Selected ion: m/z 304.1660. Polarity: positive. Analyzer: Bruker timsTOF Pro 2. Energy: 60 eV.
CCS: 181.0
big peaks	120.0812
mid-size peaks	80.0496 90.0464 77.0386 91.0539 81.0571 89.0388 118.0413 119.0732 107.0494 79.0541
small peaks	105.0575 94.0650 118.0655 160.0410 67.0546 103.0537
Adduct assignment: [M+H]+. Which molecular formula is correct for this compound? C16H21N3O3. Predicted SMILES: C(=O)(NCc1ccc(C(=O)NC)cc1)N1CC(O)(C2CC2)C1.
